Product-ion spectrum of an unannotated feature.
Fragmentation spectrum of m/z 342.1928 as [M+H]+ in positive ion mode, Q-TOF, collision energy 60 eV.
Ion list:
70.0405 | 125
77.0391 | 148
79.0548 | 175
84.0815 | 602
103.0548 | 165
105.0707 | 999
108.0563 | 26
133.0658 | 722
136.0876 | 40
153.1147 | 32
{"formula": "C18H23N5O2", "smiles": "Cc1cc(C)cc(C(=O)NCC(=O)N2CCCCC2c2nc[nH]n2)c1"}
